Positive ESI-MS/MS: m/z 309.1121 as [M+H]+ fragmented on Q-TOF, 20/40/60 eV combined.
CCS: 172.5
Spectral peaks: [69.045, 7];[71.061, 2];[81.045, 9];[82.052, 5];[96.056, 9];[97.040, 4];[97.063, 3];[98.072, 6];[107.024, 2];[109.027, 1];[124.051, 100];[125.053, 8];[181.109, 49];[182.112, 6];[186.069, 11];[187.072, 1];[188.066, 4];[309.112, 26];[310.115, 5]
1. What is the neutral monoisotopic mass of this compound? 308.1040
2. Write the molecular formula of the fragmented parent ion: C14H18ClN4O2+
3. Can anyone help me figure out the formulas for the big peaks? 186.069 C9H13ClNO+, 181.109 C8H13N4O+, 124.051 C5H6N3O+
4. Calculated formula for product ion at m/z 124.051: C5H6N3O+
5. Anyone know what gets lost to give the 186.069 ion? C5H5N3O
6. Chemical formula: C14H17ClN4O2
7. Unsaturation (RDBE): 8
8. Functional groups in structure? urea; benzene ring; pyrazole; aryl chloride
9. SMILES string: CC(CNC(=O)Nc1cnn(C)c1)Oc1cccc(Cl)c1
